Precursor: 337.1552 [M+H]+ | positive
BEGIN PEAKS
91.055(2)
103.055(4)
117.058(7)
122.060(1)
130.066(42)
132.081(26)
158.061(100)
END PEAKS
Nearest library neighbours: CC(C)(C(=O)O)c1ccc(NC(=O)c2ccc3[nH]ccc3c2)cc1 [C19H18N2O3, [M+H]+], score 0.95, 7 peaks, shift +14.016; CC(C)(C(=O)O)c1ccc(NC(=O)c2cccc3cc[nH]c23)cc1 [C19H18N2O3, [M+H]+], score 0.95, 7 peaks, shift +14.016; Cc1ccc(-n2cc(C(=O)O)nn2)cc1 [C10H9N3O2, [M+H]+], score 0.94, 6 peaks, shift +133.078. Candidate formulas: C13H26ClN4O2P (-0.8 ppm), C20H20N2O3 (+1.6 ppm), C17H27ClF2S (-3.2 ppm), C14H25ClN2O5 (+8.1 ppm), C17H21F5O (-9.9 ppm); 51 CHNOPSFCl formulas within 10 ppm. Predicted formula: C20H20N2O3. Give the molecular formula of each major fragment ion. 158.061 C10H8NO+, 132.081 C9H10N+, 130.066 C9H8N+. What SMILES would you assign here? c12ccn(C)c1cccc2C(=O)Nc1ccc(CC(C)C(=O)O)cc1. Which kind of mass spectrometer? Bruker timsTOF Pro 2. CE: 40 eV. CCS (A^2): 186.8.
